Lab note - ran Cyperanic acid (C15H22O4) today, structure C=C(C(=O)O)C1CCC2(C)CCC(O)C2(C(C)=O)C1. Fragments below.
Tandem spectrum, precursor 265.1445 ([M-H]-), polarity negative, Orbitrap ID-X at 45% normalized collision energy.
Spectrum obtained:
41.0029 19
43.0185 15
57.0342 64
59.0135 59
71.0499 22
81.0706 31
83.0499 11
121.0655 16
161.0969 24
163.1127 15
165.1282 30
177.1280 17
203.1434 100
221.1538 13
247.1331 17
265.1435 22
